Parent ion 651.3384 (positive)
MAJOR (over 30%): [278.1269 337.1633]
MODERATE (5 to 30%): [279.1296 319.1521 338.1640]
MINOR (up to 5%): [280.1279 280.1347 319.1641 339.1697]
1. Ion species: [2M+Na]+
2. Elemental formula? C17H22N4O2
3. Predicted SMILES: NC(=O)CC1(O)CCCN(Cc2ccn(-c3ccccc3)n2)C1
4. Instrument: Bruker timsTOF Pro 2
5. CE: 60 eV
6. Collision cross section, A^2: 234.3
